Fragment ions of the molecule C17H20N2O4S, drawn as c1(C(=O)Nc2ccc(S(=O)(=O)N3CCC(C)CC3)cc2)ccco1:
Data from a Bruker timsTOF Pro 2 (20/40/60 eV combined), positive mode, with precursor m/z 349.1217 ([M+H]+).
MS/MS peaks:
65.0390 13
77.0389 6
93.0338 16
95.0130 62
98.0967 35
100.1124 18
103.0546 9
128.0495 7
130.0653 18
131.0490 5
158.0599 6
186.0554 97
202.0501 14
250.0176 100
252.0152 6
349.1227 60
